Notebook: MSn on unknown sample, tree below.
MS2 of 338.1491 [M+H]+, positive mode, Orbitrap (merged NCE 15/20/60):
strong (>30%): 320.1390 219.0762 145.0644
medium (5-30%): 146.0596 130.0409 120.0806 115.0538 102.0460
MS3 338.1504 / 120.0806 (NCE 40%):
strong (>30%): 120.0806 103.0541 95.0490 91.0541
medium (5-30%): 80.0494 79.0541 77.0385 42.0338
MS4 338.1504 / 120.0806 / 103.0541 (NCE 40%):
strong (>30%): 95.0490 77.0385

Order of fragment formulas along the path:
C19H20N3O3+, minus C11H10N2O3 gives C8H10N+, minus H3N gives C8H7+
FORMULA: C19H19N3O3
SMILES: COc1cccc(-c2cc(C(=O)Nc3cc(CO)ccc3C)[nH]n2)c1
